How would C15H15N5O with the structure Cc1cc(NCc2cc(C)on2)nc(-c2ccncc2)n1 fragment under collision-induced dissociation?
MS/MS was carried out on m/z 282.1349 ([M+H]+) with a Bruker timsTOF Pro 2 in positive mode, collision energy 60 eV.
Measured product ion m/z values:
strong (>30%): 105.0453 [C6H5N2+] 158.0717 [C9H8N3+] 170.0717 [C10H8N3+]
medium (5-30%): 79.0424 [C5H5N+] 104.0374 [C6H4N2+] 129.0450 131.0608 143.0606 172.0874 [C10H10N3+] 199.0984 [C11H11N4+]
weak (<5%): 78.0345 [C5H4N+] 96.0449 [C5H6NO+] 116.0501 145.0760
